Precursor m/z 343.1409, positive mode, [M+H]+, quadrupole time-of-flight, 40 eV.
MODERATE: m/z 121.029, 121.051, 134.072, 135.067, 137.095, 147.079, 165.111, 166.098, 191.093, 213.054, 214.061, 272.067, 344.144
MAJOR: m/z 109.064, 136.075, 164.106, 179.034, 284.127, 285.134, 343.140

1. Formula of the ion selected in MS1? C17H19N4O4+
2. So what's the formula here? C17H18N4O4
3. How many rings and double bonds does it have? 11
4. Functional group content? carboxylic acid, amide, aniline nitrogen, benzene ring, pyrrolidine, pyrimidine
5. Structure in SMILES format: c1cc(C(=O)Nc2cncnc2N2CCCC2)ccc1OCC(=O)O
6. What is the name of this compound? 2-(4-{[4-(pyrrolidin-1-yl)pyrimidin-5-yl]carbamoyl}phenoxy)acetic acid
